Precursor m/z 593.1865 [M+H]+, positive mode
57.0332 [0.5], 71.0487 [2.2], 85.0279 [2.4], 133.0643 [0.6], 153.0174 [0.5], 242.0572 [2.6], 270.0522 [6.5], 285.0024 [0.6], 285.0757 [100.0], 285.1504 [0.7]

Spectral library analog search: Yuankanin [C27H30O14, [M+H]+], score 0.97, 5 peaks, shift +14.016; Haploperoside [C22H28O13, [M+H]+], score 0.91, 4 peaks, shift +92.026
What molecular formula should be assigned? C28H32O14
Can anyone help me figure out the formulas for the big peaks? 285.0757 C16H13O5+, 270.0522 C15H10O5+
Identify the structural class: Phenylpropanoids and polyketides / Flavonoids
Natural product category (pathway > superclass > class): Shikimates and Phenylpropanoids / Flavonoids
Molecule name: Linarin
What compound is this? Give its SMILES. C1(O)C(O)C(C)OC(OCC2OC(Oc3cc(O)c4c(=O)cc(-c5ccc(OC)cc5)oc4c3)C(O)C(O)C2O)C1O
MS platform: Orbitrap ID-X
Which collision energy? NCE 60
